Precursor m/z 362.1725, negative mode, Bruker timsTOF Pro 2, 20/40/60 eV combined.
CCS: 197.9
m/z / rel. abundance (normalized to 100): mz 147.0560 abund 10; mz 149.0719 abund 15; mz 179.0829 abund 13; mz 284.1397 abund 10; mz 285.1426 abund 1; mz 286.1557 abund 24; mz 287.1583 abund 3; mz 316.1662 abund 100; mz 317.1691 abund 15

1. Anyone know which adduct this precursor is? [M+HCOO]-
2. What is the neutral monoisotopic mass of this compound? 317.1739
3. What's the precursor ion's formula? C18H24N3O5-
4. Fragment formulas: 316.1662 C17H22N3O3-, 286.1557 C16H20N3O2-, 284.1397 C16H18N3O2-, 179.0829 C9H11N2O2-, 149.0719 C8H9N2O-, 147.0560 C8H7N2O-
5. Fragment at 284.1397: C16H18N3O2-
6. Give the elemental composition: C17H23N3O3
7. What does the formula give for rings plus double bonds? 8
8. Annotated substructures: amide, alcohol, primary amine, benzene ring
9. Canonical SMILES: CCc1noc(CC)c1CNC(=O)c1cccc(C(N)CO)c1
